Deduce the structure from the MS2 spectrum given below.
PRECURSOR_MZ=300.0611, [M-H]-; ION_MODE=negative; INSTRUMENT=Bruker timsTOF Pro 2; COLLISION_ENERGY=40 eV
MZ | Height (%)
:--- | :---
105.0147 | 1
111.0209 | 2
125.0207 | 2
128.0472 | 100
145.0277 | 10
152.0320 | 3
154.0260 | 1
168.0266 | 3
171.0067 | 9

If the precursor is [M-H]-, then M = 300.0611 + 1.0073 = 301.0684 Da.
48 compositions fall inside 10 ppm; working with C12H10F3N3O3 (+3.2 ppm; RDBE 8).
Working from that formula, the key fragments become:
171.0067 C8H2F3O-, loss of C4H7N3O2
152.0320 C8H4F2N-, loss of C4H5FN2O3
145.0277 C7H4F3-, loss of C5H5N3O3
These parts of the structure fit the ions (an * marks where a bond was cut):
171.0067 *C(=O)Cc1cc(F)c(F)cc1F
145.0277 *Cc1cc(F)c(F)cc1F
What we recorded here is N-[1-(5-hydroxy-1,2,4-oxadiazol-3-yl)ethyl]-2-(2,4,5-trifluorophenyl)acetamide, with formula C12H10F3N3O3 and SMILES CC(NC(=O)Cc1cc(F)c(F)cc1F)c1noc(O)n1.
